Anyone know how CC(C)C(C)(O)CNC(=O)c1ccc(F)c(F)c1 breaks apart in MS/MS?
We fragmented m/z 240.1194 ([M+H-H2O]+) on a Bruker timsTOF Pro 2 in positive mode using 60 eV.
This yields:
93.0144|51; 113.0207|1000 [C6H3F2+]; 141.0154|118 [C7H3F2O+]
